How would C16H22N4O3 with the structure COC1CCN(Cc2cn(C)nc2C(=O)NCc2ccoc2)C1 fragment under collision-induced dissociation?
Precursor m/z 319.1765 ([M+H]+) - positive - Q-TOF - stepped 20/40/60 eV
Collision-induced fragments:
m/z (Th);I(rel)
319.1773;100
218.0932;17
201.0674;3
190.0789;5
189.0667;39
161.0719;21
133.0768;17
123.0563;4
118.0549;4
106.0661;5
92.0504;3
81.0346;9
